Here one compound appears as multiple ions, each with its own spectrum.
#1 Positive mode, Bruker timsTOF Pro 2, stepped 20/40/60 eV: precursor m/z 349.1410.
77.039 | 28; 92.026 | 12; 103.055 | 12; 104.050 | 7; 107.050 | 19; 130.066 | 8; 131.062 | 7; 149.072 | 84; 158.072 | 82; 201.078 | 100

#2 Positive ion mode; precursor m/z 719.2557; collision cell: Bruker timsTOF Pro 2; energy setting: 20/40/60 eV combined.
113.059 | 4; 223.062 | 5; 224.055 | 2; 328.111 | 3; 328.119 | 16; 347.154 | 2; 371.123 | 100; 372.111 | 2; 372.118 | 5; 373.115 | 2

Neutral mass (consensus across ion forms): 348.1337 from 349.1410 as [M+H]+; 348.1332 from 719.2557 as [2M+Na]+
Question: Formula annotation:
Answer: C18H16N6O2
Question: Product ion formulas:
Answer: from the [2M+Na]+ precursor, 371.123 C18H16N6NaO2+
Question: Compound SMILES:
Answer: COc1cccc(-c2noc(NCc3cccc(-c4nnc[nH]4)c3)n2)c1
